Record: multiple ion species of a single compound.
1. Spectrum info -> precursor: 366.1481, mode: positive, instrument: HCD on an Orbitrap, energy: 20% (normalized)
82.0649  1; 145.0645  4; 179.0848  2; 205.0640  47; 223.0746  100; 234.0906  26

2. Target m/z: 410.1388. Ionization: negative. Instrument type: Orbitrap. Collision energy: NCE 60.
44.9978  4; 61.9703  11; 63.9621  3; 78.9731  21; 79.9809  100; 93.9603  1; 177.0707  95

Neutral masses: 365.1408 from 366.1481 as [M+H]+, 365.1406 from 410.1388 as [M+HCOO]-.
Which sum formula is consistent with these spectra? C17H23N3O4S. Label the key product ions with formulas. from the [M+HCOO]- precursor, 79.9809 H2NO2S-, 78.9731 HNO2S-, 63.9621 O2S-, 61.9703 NOS-. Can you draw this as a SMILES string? Cc1oc2ccccc2c1CNC(=O)N1CCC(CS(N)(=O)=O)CC1.
